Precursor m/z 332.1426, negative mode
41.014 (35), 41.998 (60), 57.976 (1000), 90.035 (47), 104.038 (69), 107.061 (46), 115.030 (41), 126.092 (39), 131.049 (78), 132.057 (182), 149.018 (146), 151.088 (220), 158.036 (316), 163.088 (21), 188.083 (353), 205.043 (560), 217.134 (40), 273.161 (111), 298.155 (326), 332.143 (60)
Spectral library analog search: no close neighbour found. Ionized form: [M-H]-. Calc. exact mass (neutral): 333.1511. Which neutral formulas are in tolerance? C10H26ClFN5O2P (+0.6 ppm), C12H24ClN7S (-1.1 ppm), C17H23N3O2S (-3.7 ppm); 24 CHNOPSFCl formulas within 5 ppm. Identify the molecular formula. C17H23N3O2S. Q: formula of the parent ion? C17H22N3O2S-. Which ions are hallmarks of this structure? 41.998 = cyanate. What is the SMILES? CCC(=O)Nc1cccc(NC(=S)NC(=O)C2CCCCC2)c1. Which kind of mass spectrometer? Orbitrap ID-X, MSn scans merged into one pseudo-MS2. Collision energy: NCE 15/20/30/40/60 merged.
